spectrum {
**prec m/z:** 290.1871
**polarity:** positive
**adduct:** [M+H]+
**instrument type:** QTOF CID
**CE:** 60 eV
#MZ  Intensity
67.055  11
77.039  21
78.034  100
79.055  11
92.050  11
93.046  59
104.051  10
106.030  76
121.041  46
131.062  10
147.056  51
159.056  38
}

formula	C16H23N3O2
smiles	CNC(=O)c1cccnc1NC1CCOC2(CCCC2)C1
